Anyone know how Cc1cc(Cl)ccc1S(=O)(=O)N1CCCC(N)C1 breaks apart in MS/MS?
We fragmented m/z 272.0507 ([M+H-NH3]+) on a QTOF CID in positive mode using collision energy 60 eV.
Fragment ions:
Masse 89.0400 Int. 69 (C7H5+), Masse 90.0463 Int. 100 (C7H6+), Masse 98.9994 Int. 84, Masse 128.0861 Int. 8, Masse 135.0566 Int. 8
